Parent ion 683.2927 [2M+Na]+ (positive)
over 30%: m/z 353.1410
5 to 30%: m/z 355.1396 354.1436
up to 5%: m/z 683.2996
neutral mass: 330.1514
formula: C17H22N4OS
precursor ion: C34H44N8NaO2S2+
instrument: Bruker timsTOF Pro 2
collision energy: 20 eV
ccs: 267.4
